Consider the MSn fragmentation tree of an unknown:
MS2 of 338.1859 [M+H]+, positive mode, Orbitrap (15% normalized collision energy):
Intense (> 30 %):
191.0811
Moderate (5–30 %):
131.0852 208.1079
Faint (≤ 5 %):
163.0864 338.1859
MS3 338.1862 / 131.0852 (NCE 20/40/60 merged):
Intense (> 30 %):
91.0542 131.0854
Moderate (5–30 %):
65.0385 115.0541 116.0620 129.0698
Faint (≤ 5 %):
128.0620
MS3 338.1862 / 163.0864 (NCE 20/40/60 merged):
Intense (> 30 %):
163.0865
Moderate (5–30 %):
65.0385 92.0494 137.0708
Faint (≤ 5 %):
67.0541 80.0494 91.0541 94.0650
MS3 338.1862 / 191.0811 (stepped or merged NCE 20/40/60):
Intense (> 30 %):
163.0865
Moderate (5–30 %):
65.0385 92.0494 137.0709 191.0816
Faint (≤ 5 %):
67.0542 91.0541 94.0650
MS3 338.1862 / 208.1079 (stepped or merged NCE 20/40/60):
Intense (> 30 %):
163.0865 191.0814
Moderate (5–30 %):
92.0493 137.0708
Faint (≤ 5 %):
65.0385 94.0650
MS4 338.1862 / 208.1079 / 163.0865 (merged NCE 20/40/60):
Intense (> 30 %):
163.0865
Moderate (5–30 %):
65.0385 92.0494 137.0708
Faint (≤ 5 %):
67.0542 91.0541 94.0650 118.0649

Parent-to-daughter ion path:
C20H24N3O2+, minus C10H13N3O2 gives C10H11+
C20H24N3O2+, minus C11H13NO gives C9H11N2O+
C20H24N3O2+, minus C10H13N gives C10H11N2O2+
C20H24N3O2+, minus C10H10 gives C10H14N3O2+, minus CH3NO gives C9H11N2O+
- Molecular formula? C20H23N3O2
- Which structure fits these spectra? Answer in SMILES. CC(C(=O)NC1CCCc2ccccc21)n1nc2c(cc1=O)CCC2
